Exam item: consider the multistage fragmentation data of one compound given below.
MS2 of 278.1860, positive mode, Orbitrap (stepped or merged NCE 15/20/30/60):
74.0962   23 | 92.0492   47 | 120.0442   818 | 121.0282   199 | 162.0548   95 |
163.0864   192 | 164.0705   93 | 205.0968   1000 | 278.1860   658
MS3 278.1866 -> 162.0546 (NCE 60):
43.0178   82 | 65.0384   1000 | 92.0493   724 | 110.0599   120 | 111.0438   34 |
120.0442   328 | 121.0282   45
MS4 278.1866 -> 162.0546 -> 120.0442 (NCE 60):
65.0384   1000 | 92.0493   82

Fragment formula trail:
C15H24N3O2+ -(C6H16N2)-> C9H8NO2+ -(C2H2O)-> C7H6NO+
adduct	[M+H]+
formula	C15H23N3O2
smiles	CCN(CC)CCNC(=O)c1ccc(NC(C)=O)cc1
name	N-Acetylprocainamide
